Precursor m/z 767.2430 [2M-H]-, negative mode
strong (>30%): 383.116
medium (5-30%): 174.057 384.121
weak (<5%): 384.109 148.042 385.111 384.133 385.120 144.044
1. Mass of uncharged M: 384.1241
2. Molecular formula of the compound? C21H21ClN2O3
3. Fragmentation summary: 174.057 C10H8NO2-
4. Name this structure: 1-[(2-chlorophenyl)methyl]-N-[1-(3-oxo-3,4-dihydro-2H-1,4-benzoxazin-6-yl)ethyl]cyclopropane-1-carboxamide
5. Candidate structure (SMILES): CC(NC(=O)C1(Cc2ccccc2Cl)CC1)c1ccc2c(c1)NC(=O)CO2
6. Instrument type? Bruker timsTOF Pro 2
7. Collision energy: 60 eV
8. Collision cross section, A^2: 262.2
